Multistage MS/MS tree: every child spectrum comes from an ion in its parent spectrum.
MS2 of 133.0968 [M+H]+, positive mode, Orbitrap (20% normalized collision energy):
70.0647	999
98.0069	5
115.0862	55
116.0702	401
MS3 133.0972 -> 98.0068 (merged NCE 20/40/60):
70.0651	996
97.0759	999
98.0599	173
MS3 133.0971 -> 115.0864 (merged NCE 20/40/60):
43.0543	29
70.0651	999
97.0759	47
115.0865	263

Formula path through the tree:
C5H13N2O2+ -(H2O)-> C5H11N2O+
{"formula": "C5H12N2O2", "class": "Carboxylic acids and derivatives / Amino acids, peptides, and analogues", "smiles": "NCCCC(N)C(=O)O", "name": "L-ornithine"}
